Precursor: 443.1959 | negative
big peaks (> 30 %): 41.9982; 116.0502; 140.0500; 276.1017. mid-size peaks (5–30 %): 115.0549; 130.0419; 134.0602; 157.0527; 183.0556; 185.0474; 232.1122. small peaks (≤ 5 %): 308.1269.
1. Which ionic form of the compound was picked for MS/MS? [M-H]-
2. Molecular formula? C27H28N2O4
3. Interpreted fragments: 276.1017 C18H14NO2-; 140.0500 C10H6N-; 116.0502 C8H6N-
4. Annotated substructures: ester, amide, methoxy, benzene ring
5. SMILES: COC(=O)C(Cc1ccccc1)NC(=O)C(Cc1ccccc1)NC(=O)c1ccc(C)cc1
6. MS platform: Orbitrap ID-X, MSn scans merged into one pseudo-MS2
7. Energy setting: merged NCE 20/30/40/60
